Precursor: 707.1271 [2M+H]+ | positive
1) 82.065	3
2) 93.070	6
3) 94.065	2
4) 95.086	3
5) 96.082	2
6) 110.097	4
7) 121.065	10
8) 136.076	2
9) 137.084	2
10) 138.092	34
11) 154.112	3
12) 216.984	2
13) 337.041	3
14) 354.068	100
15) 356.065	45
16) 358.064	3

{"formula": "C15H16ClN3O3S", "fragments": "138.092 C8H12NO+; 121.065 C8H9O+; 93.070 C7H9+", "smiles": "N#Cc1c(Cl)cccc1S(=O)(=O)NC1CCC(=O)NC12CCC2", "name": "3-chloro-2-cyano-N-{6-oxo-5-azaspiro[3.5]nonan-9-yl}benzene-1-sulfonamide", "instrument": "Bruker timsTOF Pro 2", "collision_energy": "20/40/60 eV combined", "ccs": "243.1"}
